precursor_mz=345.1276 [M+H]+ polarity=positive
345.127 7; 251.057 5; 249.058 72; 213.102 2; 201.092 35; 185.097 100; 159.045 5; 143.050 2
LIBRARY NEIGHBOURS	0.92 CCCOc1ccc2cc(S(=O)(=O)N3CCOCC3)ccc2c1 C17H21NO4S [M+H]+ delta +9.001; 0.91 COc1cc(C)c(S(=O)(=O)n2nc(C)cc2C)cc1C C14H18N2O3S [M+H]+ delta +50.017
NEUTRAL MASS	344.1195
FORMULA	C18H20N2O3S
FRAGMENTS	249.058 C13H13O3S+, 185.097 C13H13O+
SMILES	CCCOc1ccc2cc(S(=O)(=O)n3nc(C)cc3C)ccc2c1
INSTRUMENT	Bruker timsTOF Pro 2
COLLISION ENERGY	20 eV
CCS	185.1
